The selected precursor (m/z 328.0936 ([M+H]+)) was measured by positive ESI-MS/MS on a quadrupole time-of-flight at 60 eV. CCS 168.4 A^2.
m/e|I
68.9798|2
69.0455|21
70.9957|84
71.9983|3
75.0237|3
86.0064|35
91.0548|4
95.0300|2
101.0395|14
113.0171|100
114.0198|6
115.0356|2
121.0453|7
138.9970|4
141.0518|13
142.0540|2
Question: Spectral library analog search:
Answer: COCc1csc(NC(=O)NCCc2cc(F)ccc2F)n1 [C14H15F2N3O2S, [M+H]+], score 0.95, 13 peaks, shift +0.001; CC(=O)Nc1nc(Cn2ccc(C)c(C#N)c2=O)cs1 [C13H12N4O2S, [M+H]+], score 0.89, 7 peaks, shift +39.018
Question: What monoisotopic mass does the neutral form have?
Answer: 327.0853
Question: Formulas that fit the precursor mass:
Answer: C19H12F3NO (-2.4 ppm), C14H15F2N3O2S (+3.1 ppm), C12H17F3NO4P (+4.9 ppm), C11H14ClN7O3 (+5.1 ppm), C14H10FN7O2 (-5.1 ppm); 68 CHNOPSFCl formulas within 10 ppm
Question: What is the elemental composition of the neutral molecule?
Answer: C14H15F2N3O2S
Question: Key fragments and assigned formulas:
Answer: 113.0171 C4H5N2S+, 86.0064 C3H4NS+, 69.0455 C3H5N2+
Question: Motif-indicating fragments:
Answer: 91.0548 = benzyl/tropylium
Question: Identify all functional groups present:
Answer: methoxy; urea; benzene ring; thiazole; aryl fluoride
Question: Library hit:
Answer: 1-[2-(3,4-difluorophenyl)ethyl]-3-[4-(methoxymethyl)-1,3-thiazol-2-yl]urea
Question: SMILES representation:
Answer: COCc1csc(NC(=O)NCCc2ccc(F)c(F)c2)n1
